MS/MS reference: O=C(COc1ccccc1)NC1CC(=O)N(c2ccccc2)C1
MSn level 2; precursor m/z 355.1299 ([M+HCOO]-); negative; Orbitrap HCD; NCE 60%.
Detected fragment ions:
strong (>30%): 44.9976 92.0499 93.0339
medium (5-30%): 150.0552 209.1073
weak (<5%): 158.0602
